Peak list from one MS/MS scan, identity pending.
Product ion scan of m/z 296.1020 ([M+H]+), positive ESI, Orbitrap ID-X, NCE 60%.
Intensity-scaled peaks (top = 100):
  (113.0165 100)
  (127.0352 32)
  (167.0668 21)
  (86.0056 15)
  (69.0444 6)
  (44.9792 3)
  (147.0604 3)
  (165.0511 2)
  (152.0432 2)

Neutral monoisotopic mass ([M+H]+): 296.1020 - 1.0073 = 295.0947 Da
Formula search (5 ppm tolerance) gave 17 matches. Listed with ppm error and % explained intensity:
C12H17F3NO2P -0.6 ppm, 85%
C8H17N5O5S -1.1 ppm, 99%
C11H22ClN3S2 +1.2 ppm, 99%
C14H15F2N3S -2.5 ppm, 100%
C9H18FN5OS2 +3.5 ppm, 99%
In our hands C14H15F2N3S and C8H17N5O5S covered the product ions equally; we went with C14H15F2N3S (-2.5 ppm, RDBE 8).
Peak-by-peak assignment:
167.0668 C10H9F2+, loss of C4H7N3S
127.0352 C7H5F2+, loss of C7H11N3S
113.0165 C4H5N2S+, loss of C10H11F2N
The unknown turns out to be Nepicastat; its formula is C14H15F2N3S and its SMILES is NCc1c[nH]c(=S)n1C1CCc2c(F)cc(F)cc2C1.
